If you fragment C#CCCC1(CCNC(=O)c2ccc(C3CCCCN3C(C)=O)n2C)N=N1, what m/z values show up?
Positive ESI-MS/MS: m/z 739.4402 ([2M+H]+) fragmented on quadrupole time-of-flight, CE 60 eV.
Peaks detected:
0-5%: 112.074 / 233.133 / 137.070. 5-30%: 233.130 / 82.066. 30-100%: 126.092 / 84.081 / 108.045.
CCS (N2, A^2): 271.7
